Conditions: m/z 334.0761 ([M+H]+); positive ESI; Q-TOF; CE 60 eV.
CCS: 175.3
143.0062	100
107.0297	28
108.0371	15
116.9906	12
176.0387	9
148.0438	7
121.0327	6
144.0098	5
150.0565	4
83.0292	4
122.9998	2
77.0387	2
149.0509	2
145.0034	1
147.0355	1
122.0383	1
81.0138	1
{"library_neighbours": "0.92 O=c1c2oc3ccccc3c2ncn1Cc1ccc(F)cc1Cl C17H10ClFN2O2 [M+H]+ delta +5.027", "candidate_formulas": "C13H14ClF2N3O3 (-1.1 ppm), C16H13ClFN3O2 (+2.4 ppm), C17H8FN5O2 (+7.9 ppm), C13H14ClF6N (-9.2 ppm); 79 CHNOPSFCl formulas within 10 ppm", "formula": "C16H13ClFN3O2", "precursor_ion": "C16H14ClFN3O2+", "smiles": "Fc1c(Cl)cccc1Cc1noc(-c2noc3c2CCCC3)n1"}
